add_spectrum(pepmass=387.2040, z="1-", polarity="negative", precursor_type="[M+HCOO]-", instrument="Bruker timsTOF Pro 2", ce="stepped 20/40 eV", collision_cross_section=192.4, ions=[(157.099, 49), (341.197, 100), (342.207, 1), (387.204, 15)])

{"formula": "C19H26N4O2", "smiles": "O=C(NCCc1nccn1Cc1ccccc1)NC1(CO)CCCC1", "name": "1-[2-(1-benzyl-1H-imidazol-2-yl)ethyl]-3-[1-(hydroxymethyl)cyclopentyl]urea"}
